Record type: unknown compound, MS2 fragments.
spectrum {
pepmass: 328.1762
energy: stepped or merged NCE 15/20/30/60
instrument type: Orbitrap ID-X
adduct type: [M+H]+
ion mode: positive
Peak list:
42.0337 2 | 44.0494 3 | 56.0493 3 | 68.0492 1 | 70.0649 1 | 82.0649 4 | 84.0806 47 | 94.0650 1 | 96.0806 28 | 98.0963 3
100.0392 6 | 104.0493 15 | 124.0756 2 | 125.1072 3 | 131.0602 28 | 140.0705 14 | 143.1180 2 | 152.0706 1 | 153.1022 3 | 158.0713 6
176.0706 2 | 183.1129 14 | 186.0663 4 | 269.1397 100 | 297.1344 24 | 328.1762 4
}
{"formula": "C17H21N5O2", "smiles": "CNC(=O)C1CCCCN1C(=O)Cn1cnc(-c2ccccc2)n1"}
